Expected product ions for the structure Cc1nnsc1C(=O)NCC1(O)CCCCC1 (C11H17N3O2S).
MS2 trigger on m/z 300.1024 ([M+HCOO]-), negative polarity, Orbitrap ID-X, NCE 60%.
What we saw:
strong (>30%): 70.9955
medium (5-30%): 41.9981 44.9977
